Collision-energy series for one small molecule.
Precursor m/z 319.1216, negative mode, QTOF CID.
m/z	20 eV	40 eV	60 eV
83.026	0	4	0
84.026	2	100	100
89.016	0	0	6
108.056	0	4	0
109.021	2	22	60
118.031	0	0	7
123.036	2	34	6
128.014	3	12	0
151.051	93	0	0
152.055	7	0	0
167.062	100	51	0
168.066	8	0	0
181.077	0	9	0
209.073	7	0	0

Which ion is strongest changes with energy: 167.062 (C8H8FN2O-) at the low end, 84.026 (C4H3FN-) at the high end.
{"adduct": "[M-H]-", "formula": "C15H17FN4O3", "smiles": "CC1CN(C(=O)c2cc(F)c[nH]2)CC(c2nc(C3CC3)no2)O1"}
